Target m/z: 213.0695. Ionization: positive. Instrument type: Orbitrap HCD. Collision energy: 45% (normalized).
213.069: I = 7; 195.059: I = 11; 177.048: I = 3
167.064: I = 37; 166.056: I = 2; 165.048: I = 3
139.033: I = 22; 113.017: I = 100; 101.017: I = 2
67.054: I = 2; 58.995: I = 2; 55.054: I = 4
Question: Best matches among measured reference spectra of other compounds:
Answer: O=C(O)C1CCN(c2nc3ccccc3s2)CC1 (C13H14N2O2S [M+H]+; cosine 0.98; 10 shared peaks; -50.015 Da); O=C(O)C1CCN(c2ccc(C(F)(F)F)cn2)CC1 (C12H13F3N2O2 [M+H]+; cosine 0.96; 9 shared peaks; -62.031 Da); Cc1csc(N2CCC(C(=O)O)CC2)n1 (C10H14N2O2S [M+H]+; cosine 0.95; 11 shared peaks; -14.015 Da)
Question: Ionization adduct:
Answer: [M+H]+
Question: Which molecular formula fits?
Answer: C9H12N2O2S
Question: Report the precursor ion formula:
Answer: C9H13N2O2S+
Question: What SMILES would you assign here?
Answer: O=C(O)C1CCN(c2nccs2)CC1
